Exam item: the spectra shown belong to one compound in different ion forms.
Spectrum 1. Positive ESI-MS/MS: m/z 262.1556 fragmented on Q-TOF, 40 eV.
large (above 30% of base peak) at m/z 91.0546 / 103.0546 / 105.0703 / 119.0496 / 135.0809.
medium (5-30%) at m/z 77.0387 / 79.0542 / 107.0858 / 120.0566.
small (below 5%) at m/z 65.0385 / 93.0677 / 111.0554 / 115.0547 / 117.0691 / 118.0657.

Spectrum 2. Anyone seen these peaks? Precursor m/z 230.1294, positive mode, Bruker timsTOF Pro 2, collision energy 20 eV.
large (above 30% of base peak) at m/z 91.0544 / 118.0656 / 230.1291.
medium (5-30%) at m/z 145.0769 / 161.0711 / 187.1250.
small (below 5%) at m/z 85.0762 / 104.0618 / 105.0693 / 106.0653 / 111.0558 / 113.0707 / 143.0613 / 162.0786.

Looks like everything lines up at 261.1483 from 262.1556 as [M+H]+, 261.1483 from 230.1294 as [M+H-CH3OH]+ neutral.
{"formula": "C14H19N3O2", "fragments": "from the [M+H-CH3OH]+ precursor, 118.0656 C8H8N+, 91.0544 C7H7+", "smiles": "COCc1ccc(CNc2nnc(C(C)C)o2)cc1"}
